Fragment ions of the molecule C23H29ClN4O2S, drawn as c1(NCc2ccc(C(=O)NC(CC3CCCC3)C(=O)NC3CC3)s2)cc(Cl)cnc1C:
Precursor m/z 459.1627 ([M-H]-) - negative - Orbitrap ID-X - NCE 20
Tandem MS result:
221.128 100
459.162 28
305.132 9
237.025 9
